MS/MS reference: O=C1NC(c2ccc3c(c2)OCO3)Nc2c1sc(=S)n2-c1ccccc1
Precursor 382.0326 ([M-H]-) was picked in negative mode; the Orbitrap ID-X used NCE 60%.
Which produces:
# Peak m/z	Int.	annotation
41.9980	100	CNO-
118.0292	25	C7H4NO-
144.0447	19
146.0239	22	C8H4NO2-
149.0058	24
159.0318	17
175.0088	32
204.0114	88
